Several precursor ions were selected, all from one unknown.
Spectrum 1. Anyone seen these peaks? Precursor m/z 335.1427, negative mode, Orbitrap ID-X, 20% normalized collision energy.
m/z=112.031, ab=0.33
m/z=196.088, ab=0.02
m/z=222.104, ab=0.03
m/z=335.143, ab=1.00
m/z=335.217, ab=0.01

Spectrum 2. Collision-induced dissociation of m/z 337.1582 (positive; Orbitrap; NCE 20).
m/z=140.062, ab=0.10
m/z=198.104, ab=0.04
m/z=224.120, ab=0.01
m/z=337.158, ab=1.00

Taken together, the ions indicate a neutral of 336.1500 from 335.1427 as [M-H]-, 336.1509 from 337.1582 as [M+H]+.
Formula: C15H18F2N6O
Fragments: from the [M+H]+ precursor, 198.104 C9H13FN3O+; 140.062 C6H7FN3+
Smiles: CC(C)c1nc(N2CCN(c3ncncc3F)CC2)[nH]c(=O)c1F
